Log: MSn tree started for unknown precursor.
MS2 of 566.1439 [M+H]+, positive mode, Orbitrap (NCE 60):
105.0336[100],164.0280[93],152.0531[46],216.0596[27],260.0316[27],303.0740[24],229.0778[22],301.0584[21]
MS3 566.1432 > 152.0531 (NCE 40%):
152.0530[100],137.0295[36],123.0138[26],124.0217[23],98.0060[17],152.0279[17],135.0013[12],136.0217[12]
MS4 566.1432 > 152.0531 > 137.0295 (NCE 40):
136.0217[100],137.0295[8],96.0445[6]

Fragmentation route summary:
C29H24N7O2S2+ -(C21H14N6O2S)-> C8H10NS+ -(CH3)-> C7H7NS+
Formula	C29H23N7O2S2
Smiles	O=C(c1ccccc1)c1ccc2nc(NC(=O)c3csc(C4CCN(c5ncnc6ccsc56)CC4)n3)[nH]c2c1
